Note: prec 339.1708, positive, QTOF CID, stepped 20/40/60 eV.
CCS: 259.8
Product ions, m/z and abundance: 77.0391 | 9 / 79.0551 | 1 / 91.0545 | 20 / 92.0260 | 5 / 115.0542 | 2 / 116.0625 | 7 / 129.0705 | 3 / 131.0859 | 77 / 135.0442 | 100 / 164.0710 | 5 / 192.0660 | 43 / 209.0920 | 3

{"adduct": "[M+H]+", "formula": "C20H22N2O3", "smiles": "COc1ccccc1C(=O)NCC(=O)NC1c2ccccc2CC1C", "name": "2-[(2-methoxyphenyl)formamido]-N-(2-methyl-2,3-dihydro-1H-inden-1-yl)acetamide"}
